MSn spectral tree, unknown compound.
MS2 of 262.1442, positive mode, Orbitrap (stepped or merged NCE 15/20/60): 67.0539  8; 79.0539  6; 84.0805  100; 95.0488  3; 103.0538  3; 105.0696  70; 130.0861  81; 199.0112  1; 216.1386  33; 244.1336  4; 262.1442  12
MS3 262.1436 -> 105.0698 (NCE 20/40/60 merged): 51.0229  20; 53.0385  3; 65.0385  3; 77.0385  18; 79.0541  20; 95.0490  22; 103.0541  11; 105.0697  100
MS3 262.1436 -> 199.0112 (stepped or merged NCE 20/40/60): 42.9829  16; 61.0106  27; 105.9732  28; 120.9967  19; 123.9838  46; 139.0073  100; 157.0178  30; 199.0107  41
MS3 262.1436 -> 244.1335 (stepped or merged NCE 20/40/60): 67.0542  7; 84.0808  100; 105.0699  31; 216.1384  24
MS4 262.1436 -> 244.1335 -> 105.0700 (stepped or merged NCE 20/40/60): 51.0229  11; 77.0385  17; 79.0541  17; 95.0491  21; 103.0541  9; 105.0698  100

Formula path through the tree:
C15H20NO3+ -(C7H11NO3)-> C8H9+
C15H20NO3+ -(H2O)-> C15H18NO2+ -(C7H9NO2)-> C8H9+
Question: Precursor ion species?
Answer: [M+H]+
Question: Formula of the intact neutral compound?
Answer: C15H19NO3
Question: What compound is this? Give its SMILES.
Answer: Cc1cccc(CC(=O)NC2(C(=O)O)CCCC2)c1
